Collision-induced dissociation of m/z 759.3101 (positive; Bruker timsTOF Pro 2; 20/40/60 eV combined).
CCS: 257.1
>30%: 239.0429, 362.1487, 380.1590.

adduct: [2M+H]+
formula: C19H20F3N3O2
smiles: O=C(c1ccc(-n2ccc(C(F)(F)F)n2)cc1)N1CCCC(O)(C2CC2)C1
